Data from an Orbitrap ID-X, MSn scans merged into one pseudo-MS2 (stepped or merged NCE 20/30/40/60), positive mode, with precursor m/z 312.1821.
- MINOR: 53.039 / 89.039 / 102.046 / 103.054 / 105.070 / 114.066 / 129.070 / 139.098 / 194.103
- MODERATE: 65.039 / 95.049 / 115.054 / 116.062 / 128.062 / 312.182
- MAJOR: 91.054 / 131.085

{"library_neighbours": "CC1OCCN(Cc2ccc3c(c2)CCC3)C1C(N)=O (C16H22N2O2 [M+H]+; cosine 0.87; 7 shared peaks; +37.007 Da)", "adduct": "[M+H-H2O]+", "formula": "C17H23N5O2", "fragments": "131.085 C10H11+, 115.054 C9H7+, 91.054 C7H7+", "smiles": "Cc1nc2n(n1)CCN(C(=O)NCc1ccc(C(C)(C)O)cc1)C2"}
